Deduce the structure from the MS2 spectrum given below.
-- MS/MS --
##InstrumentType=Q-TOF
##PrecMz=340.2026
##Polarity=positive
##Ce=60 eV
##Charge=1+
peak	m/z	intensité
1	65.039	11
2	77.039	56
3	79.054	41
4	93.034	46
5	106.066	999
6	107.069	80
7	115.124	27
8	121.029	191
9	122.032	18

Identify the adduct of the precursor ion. [M+H]+
Are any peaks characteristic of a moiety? 77.039 = phenyl
Write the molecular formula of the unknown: C20H25N3O2
Any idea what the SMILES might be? CCN1CCN(Cc2ccc(NC(=O)c3ccccc3O)cc2)CC1
